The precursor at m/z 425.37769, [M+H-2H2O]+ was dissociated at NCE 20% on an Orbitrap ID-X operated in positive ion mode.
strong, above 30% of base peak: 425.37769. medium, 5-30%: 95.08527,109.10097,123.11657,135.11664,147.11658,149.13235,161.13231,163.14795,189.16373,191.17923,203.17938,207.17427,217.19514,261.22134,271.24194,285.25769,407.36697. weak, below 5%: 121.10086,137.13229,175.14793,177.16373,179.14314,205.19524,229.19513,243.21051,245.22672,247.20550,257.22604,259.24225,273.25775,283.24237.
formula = C30H52O3
fragments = 407.36697 C30H47+, 217.19514 C16H25+, 109.10097 C8H13+
class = Prenol lipids / Triterpenoids
smiles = CC(C)=CCCC(C)(O)C1CCC2(C)C1C(O)CC1C3(C)CCC(O)C(C)(C)C3CCC12C
name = Protopanaxadiol
main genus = Betula
